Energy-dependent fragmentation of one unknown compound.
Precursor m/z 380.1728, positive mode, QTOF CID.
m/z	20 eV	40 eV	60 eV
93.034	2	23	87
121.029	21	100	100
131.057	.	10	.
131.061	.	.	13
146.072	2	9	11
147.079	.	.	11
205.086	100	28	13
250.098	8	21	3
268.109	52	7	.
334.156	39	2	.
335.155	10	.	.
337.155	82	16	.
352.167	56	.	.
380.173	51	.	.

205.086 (C12H13O3+) is most intense at low collision energy but is overtaken by 121.029 (C7H5O2+) at high collision energy.
{"adduct": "[M+H]+", "fragments": "335.155 C19H19N4O2+, 205.086 C12H13O3+, 147.079 C10H11O+, 121.029 C7H5O2+, 93.034 C6H5O+", "formula": "C20H21N5O3", "smiles": "Cc1nnnn1-c1cccc(NC(=O)c2cccc(OCC3CCCO3)c2)c1", "name": "N-[3-(5-methyl-1H-1,2,3,4-tetrazol-1-yl)phenyl]-3-[(oxolan-2-yl)methoxy]benzamide"}
